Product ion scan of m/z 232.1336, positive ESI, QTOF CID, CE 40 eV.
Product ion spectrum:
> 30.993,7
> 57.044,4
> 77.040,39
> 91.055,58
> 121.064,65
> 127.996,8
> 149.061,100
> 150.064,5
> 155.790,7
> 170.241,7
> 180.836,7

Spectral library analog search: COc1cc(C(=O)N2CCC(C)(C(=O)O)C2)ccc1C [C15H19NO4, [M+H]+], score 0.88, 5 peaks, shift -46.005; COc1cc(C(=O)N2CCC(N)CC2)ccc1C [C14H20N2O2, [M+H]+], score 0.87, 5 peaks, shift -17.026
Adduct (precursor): [M+H-CH3OH]+
Monoisotopic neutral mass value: 263.1521
Identify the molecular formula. C15H21NO3
Which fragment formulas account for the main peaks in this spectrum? 149.061 C9H9O2+; 121.064 C8H9O+; 91.055 C7H7+; 77.040 C6H5+
Fingerprint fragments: 77.040 = phenyl
Total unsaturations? 6
Proper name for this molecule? 4-methoxy-N-[(1R,2S)-2-(methoxymethyl)cyclobutyl]-2-methylbenzamide
Any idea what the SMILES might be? N(C(=O)c1ccc(OC)cc1C)C1CCC1COC
